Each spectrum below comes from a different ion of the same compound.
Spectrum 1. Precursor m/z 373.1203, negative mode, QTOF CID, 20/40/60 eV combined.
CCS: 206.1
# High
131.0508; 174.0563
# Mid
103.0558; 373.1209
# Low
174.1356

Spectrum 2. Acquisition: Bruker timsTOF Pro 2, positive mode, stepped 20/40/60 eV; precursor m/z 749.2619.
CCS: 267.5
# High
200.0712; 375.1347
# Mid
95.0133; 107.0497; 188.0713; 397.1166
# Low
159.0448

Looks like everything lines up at 374.1276 from 373.1203 as [M-H]-; 374.1273 from 749.2619 as [2M+H]+ neutral.
Formula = C22H18N2O4
Fragments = from the [2M+H]+ precursor, 375.1347 C22H19N2O4+; 200.0712 C12H10NO2+; 188.0713 C11H10NO2+; 107.0497 C7H7O+; 95.0133 C5H3O2+
Smiles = O=C(NCc1ccc(NC(=O)c2ccco2)cc1)C1=Cc2ccccc2OC1
